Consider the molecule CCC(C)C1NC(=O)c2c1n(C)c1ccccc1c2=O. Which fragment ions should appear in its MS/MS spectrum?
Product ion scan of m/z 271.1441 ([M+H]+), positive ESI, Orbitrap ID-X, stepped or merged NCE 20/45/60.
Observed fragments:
159.0678: 19 = C10H9NO+
185.0711: 8 = C11H9N2O+
199.0502: 31 = C11H7N2O2+
214.0737: 95 = C12H10N2O2+
215.0817: 9 = C12H11N2O2+
271.1442: 100 = C16H19N2O2+
